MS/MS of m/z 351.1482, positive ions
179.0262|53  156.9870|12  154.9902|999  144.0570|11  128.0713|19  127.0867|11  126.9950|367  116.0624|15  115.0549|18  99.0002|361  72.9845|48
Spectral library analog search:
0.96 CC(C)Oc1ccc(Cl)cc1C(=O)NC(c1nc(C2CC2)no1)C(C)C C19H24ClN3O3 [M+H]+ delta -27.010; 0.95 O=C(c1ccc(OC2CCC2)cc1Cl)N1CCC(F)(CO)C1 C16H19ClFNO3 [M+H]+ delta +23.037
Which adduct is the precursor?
[M+H]+
How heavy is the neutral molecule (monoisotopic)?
350.1397
Molecular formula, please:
C18H23ClN2O3
Proposed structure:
CC(C)Oc1ccc(Cl)cc1C(=O)N1CC(NC(=O)C2CCC2)C1
Instrument:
Bruker timsTOF Pro 2
Energy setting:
60 eV
CCS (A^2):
183.5
